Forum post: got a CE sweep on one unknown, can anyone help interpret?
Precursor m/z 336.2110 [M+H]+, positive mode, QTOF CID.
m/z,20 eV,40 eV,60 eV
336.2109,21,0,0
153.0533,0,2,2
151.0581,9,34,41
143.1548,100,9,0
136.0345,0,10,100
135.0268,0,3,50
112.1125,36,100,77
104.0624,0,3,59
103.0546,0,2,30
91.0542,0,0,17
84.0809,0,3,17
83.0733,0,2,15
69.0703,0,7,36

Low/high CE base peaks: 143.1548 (C8H19N2+) / 136.0345 (C8H8S+).
1. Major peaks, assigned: 151.0581 C9H11S+; 143.1548 C8H19N2+; 136.0345 C8H8S+; 135.0268 C8H7S+; 112.1125 C7H14N+; 104.0624 C8H8+; 103.0546 C8H7+; 91.0542 C7H7+
2. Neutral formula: C18H29N3OS
3. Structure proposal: CSc1ccc(C(C)NC(=O)N(C)C2CCN(C)CC2C)cc1
